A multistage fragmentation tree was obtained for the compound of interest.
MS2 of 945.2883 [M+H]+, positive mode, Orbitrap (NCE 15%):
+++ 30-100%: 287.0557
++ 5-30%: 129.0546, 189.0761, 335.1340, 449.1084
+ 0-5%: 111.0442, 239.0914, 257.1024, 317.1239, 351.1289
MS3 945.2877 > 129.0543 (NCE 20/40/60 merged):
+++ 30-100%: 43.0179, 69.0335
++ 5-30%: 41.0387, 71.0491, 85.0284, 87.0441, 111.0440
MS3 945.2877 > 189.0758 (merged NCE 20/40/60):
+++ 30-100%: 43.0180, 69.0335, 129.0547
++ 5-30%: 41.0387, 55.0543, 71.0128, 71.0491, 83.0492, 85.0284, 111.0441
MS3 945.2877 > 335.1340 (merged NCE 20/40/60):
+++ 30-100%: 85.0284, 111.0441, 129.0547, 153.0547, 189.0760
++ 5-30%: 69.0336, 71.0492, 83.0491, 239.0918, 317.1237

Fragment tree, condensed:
C41H53O25+ -(C35H44O22)-> C6H9O3+
C41H53O25+ -(C33H40O20)-> C8H13O5+
What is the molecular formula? C41H52O25
What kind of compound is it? Flavonoid glycosides
What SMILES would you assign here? CC(=O)OC1C(C)OC(OC2C(Oc3c(-c4ccc(O)cc4)oc4cc(OC5OC(CO)C(O)C(O)C5O)cc(O)c4c3=O)OC(COC3OC(C)C(O)C(O)C3O)C(O)C2O)C(O)C1O
